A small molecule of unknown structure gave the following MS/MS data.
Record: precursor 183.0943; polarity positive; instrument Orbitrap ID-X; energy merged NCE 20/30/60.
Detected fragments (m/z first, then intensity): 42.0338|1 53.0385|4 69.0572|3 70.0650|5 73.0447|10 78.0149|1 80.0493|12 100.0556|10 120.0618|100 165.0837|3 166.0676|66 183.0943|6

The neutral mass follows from [M+H]+ as 183.0943 - 1.0073 = 182.0870 Da.
Tolerance 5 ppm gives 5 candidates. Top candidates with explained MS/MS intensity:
C7H16FO2P -0.9 ppm, 6%
C6H12F2N2O2 +1.9 ppm, 88%
C9H14N2S -4.1 ppm, 12%
Under C6H12F2N2O2, m/z 120.0618 reads as C5H8F2N+; under C9H14N2S it has no valid formula.
Consensus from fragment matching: C6H12F2N2O2 (+1.9 ppm error, RDBE 1).
Fragment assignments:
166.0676 C6H10F2NO2+, loss of ammonia (H3N)
165.0837 C6H11F2N2O+, loss of water (H2O)
120.0618 C5H8F2N+, loss of CH5NO2
100.0556 C5H7FN+, loss of CH6FNO2
80.0493 C5H6N+, loss of CH7F2NO2
70.0650 C4H8N+, loss of C2H5F2NO2
69.0572 C4H7N+, loss of C2H6F2NO2
Interpreted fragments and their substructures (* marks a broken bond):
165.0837 *C(=O)C(N)(CCCN)C(F)F
This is Eflornithine (C6H12F2N2O2): NCCCC(N)(C(=O)O)C(F)F
What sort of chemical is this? Amino acids, peptides, and analogues
